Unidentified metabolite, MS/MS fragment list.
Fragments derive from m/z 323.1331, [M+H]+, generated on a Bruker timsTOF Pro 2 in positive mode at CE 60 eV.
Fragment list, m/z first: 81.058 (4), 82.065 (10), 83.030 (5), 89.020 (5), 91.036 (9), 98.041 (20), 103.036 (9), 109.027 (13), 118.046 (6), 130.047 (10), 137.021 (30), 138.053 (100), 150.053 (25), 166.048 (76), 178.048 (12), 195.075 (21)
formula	C12H17F3N4O3
smiles	NC(=O)C1CN(CC(=O)N2CCNC(=O)C2)CC1C(F)(F)F
name	(3S,4S)-1-[2-oxo-2-(3-oxopiperazin-1-yl)ethyl]-4-(trifluoromethyl)pyrrolidine-3-carboxamide
